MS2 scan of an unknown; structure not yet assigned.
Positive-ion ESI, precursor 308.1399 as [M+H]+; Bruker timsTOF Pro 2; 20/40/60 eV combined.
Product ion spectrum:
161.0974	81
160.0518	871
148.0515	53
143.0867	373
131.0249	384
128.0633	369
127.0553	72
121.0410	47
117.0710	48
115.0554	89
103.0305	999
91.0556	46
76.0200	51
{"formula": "C18H17N3O2", "smiles": "N#Cc1ccc(C(=O)NCC2CCOC2c2ccccc2)nc1"}
